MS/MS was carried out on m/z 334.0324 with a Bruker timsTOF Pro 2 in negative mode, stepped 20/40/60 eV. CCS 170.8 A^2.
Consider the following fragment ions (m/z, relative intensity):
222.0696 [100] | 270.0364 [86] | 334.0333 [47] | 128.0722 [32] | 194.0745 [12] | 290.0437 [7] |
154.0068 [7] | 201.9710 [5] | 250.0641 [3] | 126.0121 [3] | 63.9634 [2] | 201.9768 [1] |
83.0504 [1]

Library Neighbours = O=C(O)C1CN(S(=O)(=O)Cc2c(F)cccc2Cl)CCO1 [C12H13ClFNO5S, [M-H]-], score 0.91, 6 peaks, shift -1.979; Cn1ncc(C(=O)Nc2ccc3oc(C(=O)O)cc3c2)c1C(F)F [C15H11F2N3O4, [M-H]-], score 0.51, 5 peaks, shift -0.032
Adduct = [M-H]-
Formula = C13H15ClFNO4S
Rdbe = 6
Smiles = O=C(O)C1CCCN(S(=O)(=O)Cc2c(F)cccc2Cl)C1
